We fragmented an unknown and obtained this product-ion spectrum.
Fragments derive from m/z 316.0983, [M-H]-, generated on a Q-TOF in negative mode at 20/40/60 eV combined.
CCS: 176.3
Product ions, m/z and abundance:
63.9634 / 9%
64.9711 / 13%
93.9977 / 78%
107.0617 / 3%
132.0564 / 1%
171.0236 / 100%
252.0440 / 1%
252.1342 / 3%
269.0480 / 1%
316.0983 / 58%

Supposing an [M-H]- ion, M works out to 316.0983 + 1.0073 = 317.1056 Da.
Only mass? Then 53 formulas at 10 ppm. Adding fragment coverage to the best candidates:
C10H24NO6PS -2.0 ppm, 100%
C11H24ClNO5S -2.5 ppm, 100%
C12H19N3O5S +3.3 ppm, 100%
C10H16FN7O2S -4.6 ppm, 99%
C11H20N5O2PS -6.2 ppm, 98%
Parsimony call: C12H19N3O5S (+3.3 ppm, RDBE 5) beats C10H24NO6PS, which covers the fragments equally but needs more heteroatom kinds.
Assign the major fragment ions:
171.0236 C6H7N2O2S-, loss of C6H11NO3
93.9977 CH4NO2S-, loss of C11H14N2O3
64.9711 HO2S-, loss of C12H17N3O3
63.9634 O2S-, loss of C12H18N3O3
Annotation: CNS(=O)(=O)c1ccc(C(=O)NC(C)C(OC)OC)cn1, C12H19N3O5S
